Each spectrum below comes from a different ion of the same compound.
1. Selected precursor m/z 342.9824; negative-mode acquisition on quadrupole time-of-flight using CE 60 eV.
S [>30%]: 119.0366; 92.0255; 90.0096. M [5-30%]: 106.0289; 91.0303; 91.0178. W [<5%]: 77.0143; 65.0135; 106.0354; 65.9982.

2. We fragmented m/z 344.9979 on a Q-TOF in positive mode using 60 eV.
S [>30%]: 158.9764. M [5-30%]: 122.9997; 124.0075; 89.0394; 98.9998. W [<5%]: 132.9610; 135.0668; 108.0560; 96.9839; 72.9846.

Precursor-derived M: 343.9897 from 342.9824 as [M-H]-, 343.9906 from 344.9979 as [M+H]+.
Question: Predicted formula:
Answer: C12H10Cl2N4O2S
Question: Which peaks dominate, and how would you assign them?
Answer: from the [M-H]- precursor, 119.0366 C5H3N4-, 92.0255 C4H2N3-, 91.0303 C5H3N2-, 90.0096 C4N3-, 77.0143 C4HN2-
Question: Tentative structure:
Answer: Cn1cc(C#N)c(NS(=O)(=O)Cc2ccc(Cl)cc2Cl)n1
Question: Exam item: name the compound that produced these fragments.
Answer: N-(4-cyano-1-methyl-1H-pyrazol-3-yl)-1-(2,4-dichlorophenyl)methanesulfonamide
